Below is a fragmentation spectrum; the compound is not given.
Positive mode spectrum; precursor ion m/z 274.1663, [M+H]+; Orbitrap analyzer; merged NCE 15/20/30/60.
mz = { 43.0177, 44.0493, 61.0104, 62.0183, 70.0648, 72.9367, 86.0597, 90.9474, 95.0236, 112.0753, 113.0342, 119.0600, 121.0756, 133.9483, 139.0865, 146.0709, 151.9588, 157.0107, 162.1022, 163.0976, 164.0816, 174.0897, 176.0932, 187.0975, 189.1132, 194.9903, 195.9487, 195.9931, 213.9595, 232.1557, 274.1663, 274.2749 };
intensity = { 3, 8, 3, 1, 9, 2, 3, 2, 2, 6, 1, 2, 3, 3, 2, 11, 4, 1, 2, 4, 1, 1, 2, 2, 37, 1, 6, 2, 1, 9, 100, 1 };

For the [M+H]+ case the neutral comes to 274.1663 - 1.0073 = 273.1590 Da.
Candidates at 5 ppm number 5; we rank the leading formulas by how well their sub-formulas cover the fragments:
C14H19N5O +0.2 ppm, 79%
C11H20FN5O2 -4.0 ppm, 35%
C14H27NS2 +1.9 ppm, 16%
C9H19F4N5 +5.0 ppm, 15%
C6H21ClFN9 -0.8 ppm, 10%
C14H19N5O (+0.2 ppm, RDBE 8) gives the best fit to the product ions.
Main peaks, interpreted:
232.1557 C12H18N5+, loss of ketene (C2H2O)
189.1132 C10H13N4+, loss of C4H7NO
146.0709 C8H8N3+, loss of C6H12N2O
70.0648 C4H8N+, loss of C10H12N4O
44.0493 C2H6N+, loss of C12H14N4O
Which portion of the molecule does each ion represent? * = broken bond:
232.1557 *N1CCN(c2ncnc3[nH]c(C)c(C)c23)CC1
146.0709 *c1ncnc2[nH]c(C)c(C)c12
Note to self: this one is CC(=O)N1CCN(c2ncnc3[nH]c(C)c(C)c23)CC1, C14H19N5O.
